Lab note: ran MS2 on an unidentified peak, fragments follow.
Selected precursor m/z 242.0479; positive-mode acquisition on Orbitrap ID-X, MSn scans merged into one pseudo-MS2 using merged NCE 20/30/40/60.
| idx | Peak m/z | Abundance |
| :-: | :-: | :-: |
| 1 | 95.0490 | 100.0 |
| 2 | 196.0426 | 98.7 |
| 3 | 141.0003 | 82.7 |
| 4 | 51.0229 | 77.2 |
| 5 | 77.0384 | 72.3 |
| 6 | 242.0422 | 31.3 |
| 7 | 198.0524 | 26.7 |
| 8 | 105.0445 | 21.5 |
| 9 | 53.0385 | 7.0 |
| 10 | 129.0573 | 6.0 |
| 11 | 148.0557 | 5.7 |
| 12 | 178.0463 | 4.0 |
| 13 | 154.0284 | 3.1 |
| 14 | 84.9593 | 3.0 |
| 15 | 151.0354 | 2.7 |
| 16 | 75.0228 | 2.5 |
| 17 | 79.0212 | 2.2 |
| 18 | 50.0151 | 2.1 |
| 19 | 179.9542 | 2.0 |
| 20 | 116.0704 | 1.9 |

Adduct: [M+H]+
Formula: C10H11NO4S
Smiles: O=C(O)C1CCN1S(=O)(=O)c1ccccc1
